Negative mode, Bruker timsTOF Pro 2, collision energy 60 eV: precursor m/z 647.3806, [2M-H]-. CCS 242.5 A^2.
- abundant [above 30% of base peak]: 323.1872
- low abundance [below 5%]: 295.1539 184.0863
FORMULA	C19H24N4O
PRECURSOR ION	C38H47N8O2-
SMILES	O=C(c1cccc(-c2ncn[nH]2)c1)N(CC1CCCCC1)C1CC1
